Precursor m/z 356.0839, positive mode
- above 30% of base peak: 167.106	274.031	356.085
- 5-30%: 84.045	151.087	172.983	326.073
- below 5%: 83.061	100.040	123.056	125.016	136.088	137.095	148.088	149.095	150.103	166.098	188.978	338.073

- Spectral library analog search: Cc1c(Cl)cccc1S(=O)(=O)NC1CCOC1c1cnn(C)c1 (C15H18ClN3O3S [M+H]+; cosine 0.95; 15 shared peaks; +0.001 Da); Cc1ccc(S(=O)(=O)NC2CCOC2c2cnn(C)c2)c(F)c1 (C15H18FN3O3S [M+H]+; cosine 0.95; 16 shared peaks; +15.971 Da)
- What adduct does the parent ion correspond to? [M+H]+
- What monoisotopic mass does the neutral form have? 355.0757
- Determine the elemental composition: C15H18ClN3O3S
- Predicted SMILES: Cc1ccc(Cl)cc1S(=O)(=O)NC1CCOC1c1cnn(C)c1
- What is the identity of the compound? 5-chloro-2-methyl-N-[(2R,3S)-2-(1-methyl-1H-pyrazol-4-yl)oxolan-3-yl]benzene-1-sulfonamide
- Which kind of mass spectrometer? Bruker timsTOF Pro 2
- Which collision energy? 20 eV
- Collision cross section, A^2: 180.5
